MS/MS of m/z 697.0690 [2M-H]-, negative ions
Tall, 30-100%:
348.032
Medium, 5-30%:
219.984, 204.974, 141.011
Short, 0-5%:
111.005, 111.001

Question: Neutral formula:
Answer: C13H16ClNO6S
Question: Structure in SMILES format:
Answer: COc1ccc(Cl)cc1S(=O)(=O)NC(C(=O)O)C1CCOC1
Question: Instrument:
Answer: Bruker timsTOF Pro 2
Question: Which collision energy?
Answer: stepped 20/40/60 eV
Question: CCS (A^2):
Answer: 240.7
